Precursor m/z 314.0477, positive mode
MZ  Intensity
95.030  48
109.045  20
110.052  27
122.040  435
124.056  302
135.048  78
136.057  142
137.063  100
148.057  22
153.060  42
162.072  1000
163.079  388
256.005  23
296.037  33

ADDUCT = [M+H]+
CANDIDATE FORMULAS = C11H18Cl2NO3P (+0.9 ppm), C11H12ClN5O2S (+1.3 ppm), C11H11F4NO3S (+2.7 ppm), C9H13F6NS2 (+3.4 ppm); 67 CHNOPSFCl formulas within 10 ppm
FORMULA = C11H11F4NO3S
FRAGMENTS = 163.079 C10H10FN+, 162.072 C10H9FN+, 122.040 C7H5FN+
RDBE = 5
SMILES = O=S(=O)(c1cc(F)ccc1N1CCC(O)C1)C(F)(F)F
INSTRUMENT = Bruker timsTOF Pro 2
COLLISION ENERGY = 40 eV
CCS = 154.8
